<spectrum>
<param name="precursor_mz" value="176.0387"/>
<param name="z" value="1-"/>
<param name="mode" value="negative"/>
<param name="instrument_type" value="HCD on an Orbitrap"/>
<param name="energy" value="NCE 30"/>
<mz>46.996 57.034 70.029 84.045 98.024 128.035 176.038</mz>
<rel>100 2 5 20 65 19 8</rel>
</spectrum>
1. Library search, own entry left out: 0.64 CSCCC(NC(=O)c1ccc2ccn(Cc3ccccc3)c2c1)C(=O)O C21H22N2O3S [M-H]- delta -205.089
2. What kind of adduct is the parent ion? [M-H]-
3. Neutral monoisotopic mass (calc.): 177.0460
4. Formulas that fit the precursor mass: C6H11NO3S (+0.1 ppm), C4H5F2N5O (-1.4 ppm)
5. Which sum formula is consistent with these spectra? C6H11NO3S
6. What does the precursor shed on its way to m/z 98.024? C2H6OS
7. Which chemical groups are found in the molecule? carboxylic acid; thioether
8. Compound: N-formyl-L-methionine
9. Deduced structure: CSCCC(NC=O)C(=O)O
10. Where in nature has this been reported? Phaseolus vulgaris, Caenorhabditis elegans
